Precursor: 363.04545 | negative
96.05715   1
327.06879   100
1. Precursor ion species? [M+Cl]-
2. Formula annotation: C13H17ClN4O2S
3. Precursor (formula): C13H17Cl2N4O2S-
4. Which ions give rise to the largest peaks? 327.06879 C13H16ClN4O2S-
5. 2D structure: Cc1nc(C)n(C(C)CNS(=O)(=O)c2ccc(Cl)cc2)n1
6. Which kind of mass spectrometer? Orbitrap ID-X
7. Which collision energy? 15% (normalized)
